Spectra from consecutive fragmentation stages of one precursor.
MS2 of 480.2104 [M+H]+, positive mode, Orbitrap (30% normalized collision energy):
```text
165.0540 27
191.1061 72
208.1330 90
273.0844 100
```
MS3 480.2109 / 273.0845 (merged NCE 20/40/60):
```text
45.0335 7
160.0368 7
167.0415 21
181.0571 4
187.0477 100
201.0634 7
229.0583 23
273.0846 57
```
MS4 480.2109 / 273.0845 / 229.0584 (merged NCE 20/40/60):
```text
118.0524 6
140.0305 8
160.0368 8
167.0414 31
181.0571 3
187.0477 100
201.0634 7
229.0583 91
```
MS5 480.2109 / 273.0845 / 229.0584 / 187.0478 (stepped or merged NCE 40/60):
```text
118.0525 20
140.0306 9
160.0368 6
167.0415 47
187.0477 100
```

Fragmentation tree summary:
C24H29F3N3O4+, minus C12H17NO2 gives C12H12F3N2O2+, minus C2H4O gives C10H8F3N2O+, minus C2H2O gives C8H6F3N2+
formula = C24H28F3N3O4
smiles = COc1ccc(C2CCCN2C(=O)Nc2cc(C(F)(F)F)ccc2N2CCOCC2)cc1OC
